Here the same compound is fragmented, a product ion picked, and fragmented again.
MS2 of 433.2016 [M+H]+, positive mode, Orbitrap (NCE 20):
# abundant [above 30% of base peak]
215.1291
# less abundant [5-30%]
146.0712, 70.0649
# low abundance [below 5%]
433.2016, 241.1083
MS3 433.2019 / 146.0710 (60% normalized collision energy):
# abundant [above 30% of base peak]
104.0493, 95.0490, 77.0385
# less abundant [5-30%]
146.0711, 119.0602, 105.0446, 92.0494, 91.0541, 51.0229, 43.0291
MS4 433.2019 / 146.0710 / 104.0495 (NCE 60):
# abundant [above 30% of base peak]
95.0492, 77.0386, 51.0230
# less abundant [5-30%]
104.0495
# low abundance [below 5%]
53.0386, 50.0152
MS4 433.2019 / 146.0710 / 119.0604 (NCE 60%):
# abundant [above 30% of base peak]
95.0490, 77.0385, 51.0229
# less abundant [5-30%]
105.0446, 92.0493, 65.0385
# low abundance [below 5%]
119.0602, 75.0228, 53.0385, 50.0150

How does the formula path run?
C20H29N6O3S+, minus C12H21N3O3S gives C8H8N3+, minus CH2N2 gives C7H6N+
C20H29N6O3S+, minus C12H21N3O3S gives C8H8N3+, minus CHN gives C7H7N2+
formula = C20H28N6O3S
smiles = CCS(=O)(=O)N1CCC(NC(=O)N2CCCC2c2nc(-c3ccccc3)n[nH]2)CC1
